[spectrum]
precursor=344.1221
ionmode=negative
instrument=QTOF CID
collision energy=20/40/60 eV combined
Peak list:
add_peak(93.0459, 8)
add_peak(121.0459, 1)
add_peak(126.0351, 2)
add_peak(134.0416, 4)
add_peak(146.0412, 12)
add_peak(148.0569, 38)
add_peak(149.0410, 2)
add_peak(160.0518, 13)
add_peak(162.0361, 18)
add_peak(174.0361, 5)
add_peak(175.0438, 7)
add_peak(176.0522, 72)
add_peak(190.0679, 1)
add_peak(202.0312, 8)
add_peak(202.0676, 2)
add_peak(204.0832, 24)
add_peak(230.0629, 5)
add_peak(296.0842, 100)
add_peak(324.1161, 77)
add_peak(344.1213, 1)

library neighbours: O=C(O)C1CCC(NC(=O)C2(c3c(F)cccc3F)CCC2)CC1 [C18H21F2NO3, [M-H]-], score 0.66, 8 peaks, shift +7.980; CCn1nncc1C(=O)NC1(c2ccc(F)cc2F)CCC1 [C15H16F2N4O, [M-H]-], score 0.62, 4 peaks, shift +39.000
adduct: [M-H]-
candidate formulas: C18H17F2N3O2 (+1.4 ppm), C17H22ClF2NO2 (-3.9 ppm), C12H28ClN3O2S2 (-5.1 ppm), C16H25ClNO3P (+9.6 ppm); 67 CHNOPSFCl formulas within 10 ppm
formula: C18H17F2N3O2
fragments: 324.1161 C18H15FN3O2-, 296.0842 C16H11FN3O2-, 204.0832 C12H11FNO-, 176.0522 C10H7FNO-, 162.0361 C9H5FNO-
smiles: O=C(CNC(=O)C1(c2ccc(F)cc2F)CCC1)Nc1cccnc1
